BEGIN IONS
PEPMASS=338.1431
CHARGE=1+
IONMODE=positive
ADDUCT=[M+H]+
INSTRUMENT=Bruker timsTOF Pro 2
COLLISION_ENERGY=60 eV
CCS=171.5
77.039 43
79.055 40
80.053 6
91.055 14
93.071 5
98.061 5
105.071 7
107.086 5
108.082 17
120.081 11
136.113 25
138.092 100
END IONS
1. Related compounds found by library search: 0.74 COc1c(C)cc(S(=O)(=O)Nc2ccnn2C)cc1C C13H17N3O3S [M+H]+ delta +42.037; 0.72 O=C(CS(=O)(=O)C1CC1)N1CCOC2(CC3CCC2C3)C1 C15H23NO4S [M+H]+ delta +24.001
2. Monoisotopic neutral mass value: 337.1348
3. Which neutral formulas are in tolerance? C17H23NO4S (+3.1 ppm), C14H21F2NO6 (+6.3 ppm), C17H20FNO5 (+9.7 ppm); 50 CHNOPSFCl formulas within 10 ppm
4. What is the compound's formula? C17H23NO4S
5. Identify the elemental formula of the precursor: C17H24NO4S+
6. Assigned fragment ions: 138.092 C8H12NO+; 136.113 C9H14N+; 108.082 C7H10N+; 79.055 C6H7+; 77.039 C6H5+
7. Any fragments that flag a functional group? 77.039 = phenyl
8. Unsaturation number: 7
9. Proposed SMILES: COc1ccccc1S(=O)(=O)N1CCOC2(CC3CCC2C3)C1
10. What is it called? 4'-(2-methoxybenzenesulfonyl)spiro[bicyclo[2.2.1]heptane-2,2'-morpholine]
